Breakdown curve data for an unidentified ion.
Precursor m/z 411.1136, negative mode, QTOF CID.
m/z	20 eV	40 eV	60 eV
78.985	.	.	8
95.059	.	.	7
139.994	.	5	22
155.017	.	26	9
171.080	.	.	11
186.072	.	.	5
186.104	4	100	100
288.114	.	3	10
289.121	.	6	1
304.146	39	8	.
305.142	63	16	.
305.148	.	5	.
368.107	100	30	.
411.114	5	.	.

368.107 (C19H18N3O3S-) is most intense at low collision energy but is overtaken by 186.104 (C11H12N3-) at high collision energy.
ADDUCT: [M-H]-
FRAGMENTS: 368.107 C19H18N3O3S-, 186.104 C11H12N3-, 155.017 C7H7O2S-
FORMULA: C20H20N4O4S
SMILES: c1(S(=O)(=O)CC(N)=O)ccc(C(=O)Nc2cccc(-n3nc(C)cc3C)c2)cc1
NAME: 4-(carbamoylmethanesulfonyl)-N-[3-(3,5-dimethyl-1H-pyrazol-1-yl)phenyl]benzamide
